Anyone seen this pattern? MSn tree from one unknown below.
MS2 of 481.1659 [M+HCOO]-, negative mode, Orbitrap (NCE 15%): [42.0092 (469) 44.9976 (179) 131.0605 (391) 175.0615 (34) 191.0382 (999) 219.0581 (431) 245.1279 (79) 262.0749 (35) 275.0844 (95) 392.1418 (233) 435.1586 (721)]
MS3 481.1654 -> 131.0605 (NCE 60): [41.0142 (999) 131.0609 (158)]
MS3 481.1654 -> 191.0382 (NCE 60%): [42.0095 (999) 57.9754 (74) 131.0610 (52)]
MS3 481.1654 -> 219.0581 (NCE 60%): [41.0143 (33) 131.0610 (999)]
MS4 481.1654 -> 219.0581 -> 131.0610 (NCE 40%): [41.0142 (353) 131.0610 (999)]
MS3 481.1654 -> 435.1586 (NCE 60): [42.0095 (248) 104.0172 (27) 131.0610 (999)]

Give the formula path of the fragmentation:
C23H25N6O4S- -(C14H16NO4)-> C9H9N5S-
C23H25N6O4S- -(CH2O2)-> C22H23N6O2S-
What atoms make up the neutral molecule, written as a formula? C22H24N6O2S
Candidate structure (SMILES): COc1ccc2c(CCNC(=O)C(C)Sc3nnnn3-c3cccc(C)c3)c[nH]c2c1
